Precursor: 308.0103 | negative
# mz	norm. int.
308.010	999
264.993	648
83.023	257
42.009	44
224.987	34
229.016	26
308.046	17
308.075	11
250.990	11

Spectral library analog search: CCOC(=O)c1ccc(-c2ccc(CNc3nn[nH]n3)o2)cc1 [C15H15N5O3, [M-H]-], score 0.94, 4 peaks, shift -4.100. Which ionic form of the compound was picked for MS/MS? [M-H]-. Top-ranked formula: C12H9Cl2N5O. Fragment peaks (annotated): 83.023 CHN5-. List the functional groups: benzene ring; furan; aryl chloride. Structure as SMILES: Clc1ccc(Cl)c(-c2ccc(CNc3nn[nH]n3)o2)c1. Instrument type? Orbitrap ID-X. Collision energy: 20% (normalized).
